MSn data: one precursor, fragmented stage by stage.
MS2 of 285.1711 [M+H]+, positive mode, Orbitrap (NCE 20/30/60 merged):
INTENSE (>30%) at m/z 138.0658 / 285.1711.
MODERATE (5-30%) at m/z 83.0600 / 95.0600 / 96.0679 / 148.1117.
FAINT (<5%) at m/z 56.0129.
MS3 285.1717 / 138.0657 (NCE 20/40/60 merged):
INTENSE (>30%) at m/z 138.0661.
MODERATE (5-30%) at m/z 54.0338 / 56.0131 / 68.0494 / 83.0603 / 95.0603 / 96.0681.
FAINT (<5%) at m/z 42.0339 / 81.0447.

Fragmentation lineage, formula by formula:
C16H21N4O+, minus C10H13N gives C6H8N3O+
Empirical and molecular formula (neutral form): C16H20N4O
Structural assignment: Cn1cncc1CNC(=O)N1CCC(c2ccccc2)C1
